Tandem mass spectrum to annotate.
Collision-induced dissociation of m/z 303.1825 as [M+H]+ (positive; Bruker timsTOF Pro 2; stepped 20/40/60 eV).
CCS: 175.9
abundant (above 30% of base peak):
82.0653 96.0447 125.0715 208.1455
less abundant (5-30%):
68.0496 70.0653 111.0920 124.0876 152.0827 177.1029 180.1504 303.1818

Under [M+H]+, neutral M equals 303.1825 - 1.0073 = 302.1752 Da.
Of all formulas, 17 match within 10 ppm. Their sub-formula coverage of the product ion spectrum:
C13H23FN4O3 -0.6 ppm, 97%
C16H22N4O2 +3.1 ppm, 100%
C9H19FN10O +8.2 ppm, 100%
Coverage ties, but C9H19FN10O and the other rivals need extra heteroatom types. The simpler C16H22N4O2 is right (+3.1 ppm; RDBE 8).
So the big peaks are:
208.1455 C11H18N3O+, loss of C5H5NO
125.0715 C6H9N2O+, loss of C10H14N2O
124.0876 C6H10N3+, loss of C10H13NO2
96.0447 C5H6NO+, loss of C11H17N3O
82.0653 C5H8N+, loss of C11H15N3O2
For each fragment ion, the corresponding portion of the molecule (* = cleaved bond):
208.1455 *C1CCN(Cc2nc(CC(C)C)no2)C1
125.0715 *c1nc(CC(C)C)no1
96.0447 *Oc1ccncc1
82.0653 *CN1CCC(*)C1
Top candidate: 4-[(1-{[3-(2-methylpropyl)-1,2,4-oxadiazol-5-yl]methyl}pyrrolidin-3-yl)oxy]pyridine, C16H22N4O2, SMILES n1oc(CN2CCC(Oc3ccncc3)C2)nc1CC(C)C
